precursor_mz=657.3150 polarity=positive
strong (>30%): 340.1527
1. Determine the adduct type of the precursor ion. [2M+Na]+
2. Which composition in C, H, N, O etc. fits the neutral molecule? C18H23NO4
3. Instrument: Bruker timsTOF Pro 2
4. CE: 40 eV
5. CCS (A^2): 260.9
